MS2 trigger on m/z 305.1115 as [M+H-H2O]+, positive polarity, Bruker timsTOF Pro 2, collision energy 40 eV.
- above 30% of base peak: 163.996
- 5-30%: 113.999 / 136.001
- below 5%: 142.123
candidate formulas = C13H17F3N2O4 (+2.3 ppm), C16H16F6 (-2.6 ppm), C10H22Cl2F2N4O (+2.8 ppm), C13H18ClF3N4 (-7.5 ppm); 60 CHNOPSFCl formulas within 10 ppm
formula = C13H17F3N2O4
precursor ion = C13H16F3N2O3+
groups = carboxylic acid; amide; trifluoromethyl
smiles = CC(C)CC(CNC(=O)c1ncoc1C(F)(F)F)CC(=O)O
